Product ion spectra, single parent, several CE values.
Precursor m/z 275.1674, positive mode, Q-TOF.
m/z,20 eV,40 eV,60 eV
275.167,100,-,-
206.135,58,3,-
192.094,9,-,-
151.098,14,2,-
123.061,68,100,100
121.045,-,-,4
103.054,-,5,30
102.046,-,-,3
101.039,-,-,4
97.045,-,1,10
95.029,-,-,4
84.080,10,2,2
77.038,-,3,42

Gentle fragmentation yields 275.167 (C15H20FN4+) as the main ion, while stronger fragmentation makes 123.061 (C8H8F+) the main ion.
1. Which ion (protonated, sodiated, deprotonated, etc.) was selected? [M+H]+
2. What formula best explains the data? C15H19FN4
3. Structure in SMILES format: Cc1cc(CN2CCCCC2c2nnc[nH]2)ccc1F
